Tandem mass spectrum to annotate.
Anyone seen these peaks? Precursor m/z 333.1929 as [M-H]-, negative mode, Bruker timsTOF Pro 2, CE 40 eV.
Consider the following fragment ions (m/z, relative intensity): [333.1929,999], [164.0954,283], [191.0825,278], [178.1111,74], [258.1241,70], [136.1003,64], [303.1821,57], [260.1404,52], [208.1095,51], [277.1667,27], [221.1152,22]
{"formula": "C17H26N4O3", "smiles": "Cc1nc(C(C)(C)C)[nH]c(=O)c1C(=O)N1CC2OCCN(C)C2C1"}
